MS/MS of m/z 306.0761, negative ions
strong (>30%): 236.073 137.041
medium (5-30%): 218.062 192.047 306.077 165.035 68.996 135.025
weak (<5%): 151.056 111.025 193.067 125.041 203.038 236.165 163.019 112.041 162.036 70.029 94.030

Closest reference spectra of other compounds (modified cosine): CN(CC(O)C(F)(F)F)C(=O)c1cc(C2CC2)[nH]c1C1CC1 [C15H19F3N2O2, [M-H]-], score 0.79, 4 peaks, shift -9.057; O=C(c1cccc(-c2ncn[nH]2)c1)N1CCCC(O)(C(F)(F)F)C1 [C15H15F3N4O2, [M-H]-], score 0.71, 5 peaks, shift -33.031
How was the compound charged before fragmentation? [M-H]-
Candidate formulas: C9H19ClFNO7 (-0.1 ppm), C13H13F4NO3 (+0.7 ppm), C16H15F2NOS (-2.8 ppm), C8H14ClF4N5O (+3.5 ppm), C11H13ClF3N5 (+7.2 ppm); 54 CHNOPSFCl formulas within 10 ppm
Suggest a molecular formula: C13H13F4NO3
Formula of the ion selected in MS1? C13H12F4NO3-
Top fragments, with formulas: 236.073 C12H11FNO3-; 218.062 C12H9FNO2-; 192.047 C10H7FNO2-; 165.035 C9H6FO2-; 137.041 C8H6FO-
Structure, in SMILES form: CC(O)(CNC(=O)C1Cc2cc(F)ccc2O1)C(F)(F)F
Instrument: Bruker timsTOF Pro 2
Collision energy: 20/40/60 eV combined
Collision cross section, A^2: 163.1
